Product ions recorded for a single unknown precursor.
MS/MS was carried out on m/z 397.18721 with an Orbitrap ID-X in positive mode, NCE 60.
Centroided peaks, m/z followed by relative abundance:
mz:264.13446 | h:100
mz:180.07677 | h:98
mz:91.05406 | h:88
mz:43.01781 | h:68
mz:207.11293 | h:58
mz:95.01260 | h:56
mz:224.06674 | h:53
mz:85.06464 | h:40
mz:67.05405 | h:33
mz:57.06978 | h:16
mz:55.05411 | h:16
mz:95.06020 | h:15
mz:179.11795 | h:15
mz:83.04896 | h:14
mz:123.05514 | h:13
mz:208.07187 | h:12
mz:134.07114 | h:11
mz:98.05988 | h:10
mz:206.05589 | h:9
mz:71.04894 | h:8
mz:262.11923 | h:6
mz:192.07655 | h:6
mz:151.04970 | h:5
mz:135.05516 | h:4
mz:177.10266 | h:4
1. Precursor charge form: [M+H]+
2. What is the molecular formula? C21H24N4O4
3. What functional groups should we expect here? amide, benzene ring, pyrimidine
4. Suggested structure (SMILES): Cn1c(=O)c2cc(C(=O)NCc3ccccc3)n(CC3CCCO3)c2n(C)c1=O
